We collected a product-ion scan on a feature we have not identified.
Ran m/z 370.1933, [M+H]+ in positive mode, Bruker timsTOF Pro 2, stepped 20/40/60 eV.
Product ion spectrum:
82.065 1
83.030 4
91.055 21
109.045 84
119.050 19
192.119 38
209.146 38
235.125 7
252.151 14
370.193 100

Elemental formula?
C21H24FN3O2
What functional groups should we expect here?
tertiary amine; urea; benzene ring; piperidine; aryl fluoride
What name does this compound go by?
3-(2,3-dihydro-1-benzofuran-3-yl)-1-{1-[(4-fluorophenyl)methyl]piperidin-4-yl}urea
Structure, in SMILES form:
O=C(NC1CCN(Cc2ccc(F)cc2)CC1)NC1COc2ccccc21
